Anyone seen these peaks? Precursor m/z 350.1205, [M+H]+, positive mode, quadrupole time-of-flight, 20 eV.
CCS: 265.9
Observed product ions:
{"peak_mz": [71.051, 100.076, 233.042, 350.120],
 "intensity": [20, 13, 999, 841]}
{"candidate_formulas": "C18H17F2NO4 (+1.9 ppm), C16H19F4NOS (+2.5 ppm), C12H20ClN5O5 (-5.9 ppm), C13H15F4N5O2 (-8.5 ppm); 83 CHNOPSFCl formulas within 10 ppm", "formula": "C18H17F2NO4", "fragments": "233.042 C13H7F2O2+", "name": "1-(3,5-difluoro-4-phenoxybenzoyl)-3-(methoxymethyl)azetidin-3-ol", "smiles": "COCC1(O)CN(C(=O)c2cc(F)c(Oc3ccccc3)c(F)c2)C1"}
